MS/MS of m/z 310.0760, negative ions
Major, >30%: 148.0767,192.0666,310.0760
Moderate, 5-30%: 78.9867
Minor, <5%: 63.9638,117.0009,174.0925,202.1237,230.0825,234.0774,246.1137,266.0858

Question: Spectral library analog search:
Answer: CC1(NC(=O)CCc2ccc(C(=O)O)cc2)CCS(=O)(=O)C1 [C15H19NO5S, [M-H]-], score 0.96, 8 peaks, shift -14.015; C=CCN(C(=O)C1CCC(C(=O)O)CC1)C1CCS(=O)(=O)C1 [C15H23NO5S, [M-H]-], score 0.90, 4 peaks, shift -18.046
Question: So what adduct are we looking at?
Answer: [M-H]-
Question: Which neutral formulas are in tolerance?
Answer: C14H17NO5S (+1.7 ppm), C17H14ClN3O (+2.4 ppm), C8H18N5O4PS (+5.0 ppm), C7H17F3N3O5P (-8.1 ppm), C10H10F5N5O (+8.8 ppm); 54 CHNOPSFCl formulas within 10 ppm
Question: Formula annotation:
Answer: C14H17NO5S
Question: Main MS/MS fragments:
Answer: 192.0666 C10H10NO3-; 148.0767 C9H10NO-; 78.9867 CH3O2S-
Question: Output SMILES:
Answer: O=C(CCc1ccc(C(=O)O)cc1)NC1CCS(=O)(=O)C1
Question: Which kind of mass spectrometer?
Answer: Bruker timsTOF Pro 2
Question: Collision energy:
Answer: stepped 20/40/60 eV
Question: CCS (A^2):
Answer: 170.9
